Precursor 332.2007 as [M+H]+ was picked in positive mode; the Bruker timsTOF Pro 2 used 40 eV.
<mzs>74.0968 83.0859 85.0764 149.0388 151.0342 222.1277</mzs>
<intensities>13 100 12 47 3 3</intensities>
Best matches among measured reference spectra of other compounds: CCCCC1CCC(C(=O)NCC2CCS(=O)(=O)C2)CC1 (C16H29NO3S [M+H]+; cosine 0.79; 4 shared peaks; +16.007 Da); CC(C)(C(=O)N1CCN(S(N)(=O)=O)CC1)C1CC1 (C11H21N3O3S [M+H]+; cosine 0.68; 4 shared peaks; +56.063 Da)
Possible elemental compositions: C23H25NO (-0.6 ppm), C13H23F2N7O (+0.6 ppm), C15H29N3O3S (+1.4 ppm), C13H26FN7S (-6.1 ppm), C11H25N9OS (+9.5 ppm); 21 CHNOPSFCl formulas within 10 ppm
Which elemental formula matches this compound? C15H29N3O3S
Annotate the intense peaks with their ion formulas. 85.0764 C4H9N2+; 83.0859 C6H11+; 74.0968 C4H12N+
Structural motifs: amide; sulfonamide; piperazine
Structure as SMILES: N1(C(=O)C2CCCCC2)CCN(S(=O)(=O)N(CC)CC)CC1
